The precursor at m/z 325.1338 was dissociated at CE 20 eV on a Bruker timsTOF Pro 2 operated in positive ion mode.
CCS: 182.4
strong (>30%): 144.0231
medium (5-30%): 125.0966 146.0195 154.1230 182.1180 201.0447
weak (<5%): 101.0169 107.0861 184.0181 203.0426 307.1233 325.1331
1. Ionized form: [M+H]+
2. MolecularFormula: C14H20N4O3S
3. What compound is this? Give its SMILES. NC(=O)c1cnc(NC(=O)CNC(=O)CCC2CCCC2)s1
